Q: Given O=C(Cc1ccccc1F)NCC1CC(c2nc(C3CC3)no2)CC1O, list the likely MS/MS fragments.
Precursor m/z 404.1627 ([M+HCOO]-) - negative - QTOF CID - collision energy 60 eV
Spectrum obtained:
Tall (30-100%)	109.045 [C7H6F-] / 132.046
Medium (5-30%)	132.043
CCS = 202.9
